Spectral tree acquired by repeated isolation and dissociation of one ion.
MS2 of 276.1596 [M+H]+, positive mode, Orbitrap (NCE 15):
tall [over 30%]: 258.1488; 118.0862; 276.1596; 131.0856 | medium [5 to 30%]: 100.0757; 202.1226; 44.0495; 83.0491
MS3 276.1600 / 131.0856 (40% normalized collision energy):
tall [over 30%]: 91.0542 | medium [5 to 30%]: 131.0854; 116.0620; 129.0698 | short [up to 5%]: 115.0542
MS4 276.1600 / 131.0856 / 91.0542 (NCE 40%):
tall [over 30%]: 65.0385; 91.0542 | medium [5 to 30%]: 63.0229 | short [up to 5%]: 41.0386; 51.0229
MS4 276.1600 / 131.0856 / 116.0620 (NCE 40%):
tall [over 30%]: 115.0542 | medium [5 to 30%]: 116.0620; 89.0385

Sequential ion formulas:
C16H22NO3+, minus C6H11NO3 gives C10H11+, minus C3H4 gives C7H7+
C16H22NO3+, minus C6H11NO3 gives C10H11+, minus CH3 gives C9H8+
Elemental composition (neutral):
C16H21NO3
Structural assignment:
CC(NC(=O)C1CCc2ccccc2C1)C(C)C(=O)O
